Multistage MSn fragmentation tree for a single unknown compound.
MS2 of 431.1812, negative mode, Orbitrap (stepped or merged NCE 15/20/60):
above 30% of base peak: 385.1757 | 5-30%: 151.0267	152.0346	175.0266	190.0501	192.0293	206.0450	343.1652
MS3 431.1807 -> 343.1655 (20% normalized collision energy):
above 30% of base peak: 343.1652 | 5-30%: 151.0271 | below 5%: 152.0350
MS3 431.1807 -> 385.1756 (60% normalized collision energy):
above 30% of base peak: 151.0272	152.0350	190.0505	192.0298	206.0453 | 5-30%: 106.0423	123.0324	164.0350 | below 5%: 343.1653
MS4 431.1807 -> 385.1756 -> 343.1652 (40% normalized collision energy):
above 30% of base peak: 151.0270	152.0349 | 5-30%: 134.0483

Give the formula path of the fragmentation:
C22H27N2O7- -(C3H4O3)-> C19H23N2O4-
C22H27N2O7- -(CH2O2)-> C21H25N2O5- -(C2H2O)-> C19H23N2O4-
Question: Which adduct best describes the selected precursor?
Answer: [M+HCOO]-
Question: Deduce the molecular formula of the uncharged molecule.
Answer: C21H26N2O5
Question: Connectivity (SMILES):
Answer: C1Oc2c(cc(O)cc2C(O)CNC(C)(C)Cc2ccc(OC)cc2)NC1=O
Question: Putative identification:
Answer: Olodaterol
